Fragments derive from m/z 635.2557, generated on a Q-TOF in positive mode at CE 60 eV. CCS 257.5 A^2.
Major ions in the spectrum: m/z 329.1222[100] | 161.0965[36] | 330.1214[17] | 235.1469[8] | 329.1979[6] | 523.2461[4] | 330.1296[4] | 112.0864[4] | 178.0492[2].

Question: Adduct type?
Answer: [2M+Na]+
Question: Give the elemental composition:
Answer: C14H18N4O4
Question: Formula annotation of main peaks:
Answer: 329.1222 C14H18N4NaO4+, 112.0864 C5H10N3+
Question: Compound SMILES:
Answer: n1nc(C(=O)N(C)Cc2ccoc2C)cn1C1COCC1O
